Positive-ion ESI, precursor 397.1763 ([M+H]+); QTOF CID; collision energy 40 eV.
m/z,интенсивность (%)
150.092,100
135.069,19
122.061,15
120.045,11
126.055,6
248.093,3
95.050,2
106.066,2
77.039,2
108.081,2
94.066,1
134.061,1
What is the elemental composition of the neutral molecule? C22H24N2O5
Candidate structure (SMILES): Oc1ccc2c(c1)OCCN(C(=O)C1CC(=O)N(c3ccccc3OCC)C1)C2
Title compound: 1-(2-ethoxyphenyl)-4-(8-hydroxy-2,3,4,5-tetrahydro-1,4-benzoxazepine-4-carbonyl)pyrrolidin-2-one
